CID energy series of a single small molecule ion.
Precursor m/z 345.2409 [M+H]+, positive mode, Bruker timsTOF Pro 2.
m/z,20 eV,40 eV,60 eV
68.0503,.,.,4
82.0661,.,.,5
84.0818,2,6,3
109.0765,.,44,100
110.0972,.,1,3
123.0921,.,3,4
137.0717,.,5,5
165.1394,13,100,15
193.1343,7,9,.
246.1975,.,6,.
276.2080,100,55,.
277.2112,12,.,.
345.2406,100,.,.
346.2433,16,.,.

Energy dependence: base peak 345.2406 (C18H29N6O+) at low CE -> 109.0765 (C6H9N2+) at high CE.
Identify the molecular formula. C18H28N6O. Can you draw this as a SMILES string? Cc1nn(CC(C)C)c(C)c1CC(=O)N1CCCC1Cn1ccnn1.
